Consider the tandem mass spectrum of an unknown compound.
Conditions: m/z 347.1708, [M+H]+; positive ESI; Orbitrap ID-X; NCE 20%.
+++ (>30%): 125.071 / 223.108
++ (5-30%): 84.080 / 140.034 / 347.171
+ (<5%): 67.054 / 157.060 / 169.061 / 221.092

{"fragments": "223.108 C11H15N2O3+, 125.071 C6H9N2O+, 84.080 C5H10N+", "formula": "C17H22N4O4", "rdbe": "9", "groups": "amide, imide, piperidine, pyrimidine", "smiles": "CCc1cnc(OC2CCN(C(=O)CN3C(=O)CCC3=O)CC2)nc1"}
